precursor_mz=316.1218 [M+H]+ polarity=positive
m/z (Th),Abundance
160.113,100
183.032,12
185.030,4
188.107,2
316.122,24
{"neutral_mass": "315.1138", "formula": "C17H18ClN3O", "fragments": "183.032 C8H8ClN2O+; 160.113 C11H14N+", "name": "N-(5-chloropyridin-2-yl)-2-(1,2,3,4-tetrahydroisoquinolin-2-yl)propanamide", "smiles": "CC(C(=O)Nc1ccc(Cl)cn1)N1CCc2ccccc2C1", "instrument": "Bruker timsTOF Pro 2", "collision_energy": "20 eV", "ccs": "174.4"}
